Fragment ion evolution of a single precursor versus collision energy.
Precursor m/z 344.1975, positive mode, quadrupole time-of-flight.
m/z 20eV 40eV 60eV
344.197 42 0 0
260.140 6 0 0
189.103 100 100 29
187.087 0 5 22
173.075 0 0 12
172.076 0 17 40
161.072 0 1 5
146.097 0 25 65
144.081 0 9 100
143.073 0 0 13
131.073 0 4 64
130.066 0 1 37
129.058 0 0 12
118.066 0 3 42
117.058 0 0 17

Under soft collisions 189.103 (C11H13N2O+) leads; under hard collisions 144.081 (C10H10N+) leads.
Fragmented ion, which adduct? [M+H]+. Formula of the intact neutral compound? C19H25N3O3. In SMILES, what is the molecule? NC(=O)c1cccc2c1CCCN2CC(=O)N1CCOCC1C1CC1.
